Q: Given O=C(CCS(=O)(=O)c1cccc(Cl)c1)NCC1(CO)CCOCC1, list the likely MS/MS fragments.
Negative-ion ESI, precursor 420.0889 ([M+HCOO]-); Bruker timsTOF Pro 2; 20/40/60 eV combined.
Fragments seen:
> 30 % | 374.0841 [C16H21ClNO5S-], 174.9625 [C6H4ClO2S-]
5–30 % | 111.0011 [C6H4Cl-]
CCS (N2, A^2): 191.8
